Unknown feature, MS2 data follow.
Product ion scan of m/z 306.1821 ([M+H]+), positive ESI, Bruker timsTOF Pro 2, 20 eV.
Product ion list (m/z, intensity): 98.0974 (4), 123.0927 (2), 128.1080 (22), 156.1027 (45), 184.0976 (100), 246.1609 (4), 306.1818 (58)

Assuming [M+H]+, what neutral mass results? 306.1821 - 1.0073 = 305.1748 Da.
10 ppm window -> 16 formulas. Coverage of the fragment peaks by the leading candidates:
C13H24FN3O4 -0.9 ppm, 100%
C16H23N3O3 +2.9 ppm, 100%
C11H24ClN7O +5.7 ppm, 100%
C10H24N7O2P +6.3 ppm, 100%
C9H20FN9O2 +7.9 ppm, 100%
Tied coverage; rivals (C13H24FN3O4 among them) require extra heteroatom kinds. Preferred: C16H23N3O3, +2.9 ppm, RDBE 7.
Annotated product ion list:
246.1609 C14H20N3O+, loss of C2H4O2
184.0976 C9H14NO3+, loss of C7H10N2
156.1027 C8H14NO2+, loss of C8H10N2O
128.1080 C7H14NO+, loss of C9H10N2O2
98.0974 C6H12N+, loss of C10H12N2O3
Bond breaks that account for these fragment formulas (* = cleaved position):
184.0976 *C(=O)CN1CCCCC(OC)C1=O
156.1027 *CN1CCCCC(OC)C1=O
The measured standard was 2-(3-methoxy-2-oxoazepan-1-yl)-N-[(3-methylpyridin-4-yl)methyl]acetamide (C16H23N3O3), SMILES COC1CCCCN(CC(=O)NCc2ccncc2C)C1=O.
